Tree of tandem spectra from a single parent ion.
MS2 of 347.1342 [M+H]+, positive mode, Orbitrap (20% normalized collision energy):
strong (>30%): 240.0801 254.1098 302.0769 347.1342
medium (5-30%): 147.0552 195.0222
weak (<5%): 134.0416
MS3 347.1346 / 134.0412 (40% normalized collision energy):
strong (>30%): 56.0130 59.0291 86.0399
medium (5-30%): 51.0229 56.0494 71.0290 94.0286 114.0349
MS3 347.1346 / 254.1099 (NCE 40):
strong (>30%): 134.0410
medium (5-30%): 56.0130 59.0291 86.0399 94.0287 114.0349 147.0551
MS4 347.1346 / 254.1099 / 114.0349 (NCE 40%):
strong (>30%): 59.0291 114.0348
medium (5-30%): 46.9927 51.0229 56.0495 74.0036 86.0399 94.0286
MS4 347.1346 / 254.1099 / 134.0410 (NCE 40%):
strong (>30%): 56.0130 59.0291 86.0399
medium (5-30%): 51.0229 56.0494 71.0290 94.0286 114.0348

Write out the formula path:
C14H21F2N4O2S+, minus C9H15N3OS gives C5H6F2NO+
Formula: C14H20F2N4O2S
Smiles: CN=S(=O)(c1ccc(NC(=O)N2CCC(F)(F)C2)cc1)N(C)C
